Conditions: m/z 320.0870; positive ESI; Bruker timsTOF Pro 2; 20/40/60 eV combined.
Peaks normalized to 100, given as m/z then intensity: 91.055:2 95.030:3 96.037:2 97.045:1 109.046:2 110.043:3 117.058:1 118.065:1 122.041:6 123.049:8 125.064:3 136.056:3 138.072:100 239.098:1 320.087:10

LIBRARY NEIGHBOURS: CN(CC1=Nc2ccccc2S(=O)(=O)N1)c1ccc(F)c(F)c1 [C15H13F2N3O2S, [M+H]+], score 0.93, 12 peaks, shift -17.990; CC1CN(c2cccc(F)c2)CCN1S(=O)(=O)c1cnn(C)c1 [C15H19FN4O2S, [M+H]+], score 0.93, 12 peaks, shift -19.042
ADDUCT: [M+H]+
FORMULA: C15H14FN3O2S
SMILES: CN(CC1=Nc2ccccc2S(=O)(=O)N1)c1ccc(F)cc1
NAME: 3-{[(4-fluorophenyl)(methyl)amino]methyl}-2H-1lambda6,2,4-benzothiadiazine-1,1-dione
